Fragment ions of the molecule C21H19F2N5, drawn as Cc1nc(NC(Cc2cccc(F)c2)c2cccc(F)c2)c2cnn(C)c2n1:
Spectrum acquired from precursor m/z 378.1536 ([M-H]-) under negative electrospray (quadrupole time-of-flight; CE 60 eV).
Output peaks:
(109.0448,1000) (C7H6F-)
(146.0487,181) (C6H4N5-)
(121.0548,117)
CCS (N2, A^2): 201.2
